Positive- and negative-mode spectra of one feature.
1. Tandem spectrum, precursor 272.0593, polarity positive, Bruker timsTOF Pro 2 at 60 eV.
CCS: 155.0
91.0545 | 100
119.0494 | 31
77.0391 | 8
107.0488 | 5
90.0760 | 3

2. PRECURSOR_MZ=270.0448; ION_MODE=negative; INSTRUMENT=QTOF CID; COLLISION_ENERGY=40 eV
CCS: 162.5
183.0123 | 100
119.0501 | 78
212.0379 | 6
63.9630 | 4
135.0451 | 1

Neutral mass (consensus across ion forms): 271.0520 from 272.0593 as [M+H]+, 271.0521 from 270.0448 as [M-H]-
Question: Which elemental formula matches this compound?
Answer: C11H13NO5S
Question: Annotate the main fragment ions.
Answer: from the [M-H]- precursor, 212.0379 C9H10NO3S-, 183.0123 C8H7O3S-, 119.0501 C8H7O-, 63.9630 O2S-
Question: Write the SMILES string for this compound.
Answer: CN(CC(=O)O)S(=O)(=O)c1ccc2c(c1)CCO2
